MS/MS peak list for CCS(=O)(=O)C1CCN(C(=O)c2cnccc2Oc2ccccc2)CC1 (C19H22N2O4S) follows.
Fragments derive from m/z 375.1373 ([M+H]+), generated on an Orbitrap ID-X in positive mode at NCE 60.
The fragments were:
82.0650 11 C5H8N+
84.0807 8 C5H10N+
156.0807 6 C11H10N+
161.1072 5 C10H13N2+
170.0600 32 C11H8NO+
171.0679 35
172.0758 4 C11H10NO+
184.0757 32
185.0836 8
189.1022 11 C11H13N2O+
198.0548 100 C12H8NO2+
200.0705 25 C12H10NO2+
213.1024 5 C13H13N2O+
227.0816 19 C13H11N2O2+
241.0971 9 C14H13N2O2+
281.1286 11 C17H17N2O2+
